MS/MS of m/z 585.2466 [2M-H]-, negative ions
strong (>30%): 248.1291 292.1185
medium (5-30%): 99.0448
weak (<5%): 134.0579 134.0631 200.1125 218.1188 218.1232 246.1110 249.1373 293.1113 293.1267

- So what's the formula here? C15H19NO5
- Structural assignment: Cc1c(C(=O)O)cccc1C(=O)NCC1(CO)CCOC1
- Instrument: Bruker timsTOF Pro 2
- Energy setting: 40 eV
- Collision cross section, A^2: 233.6
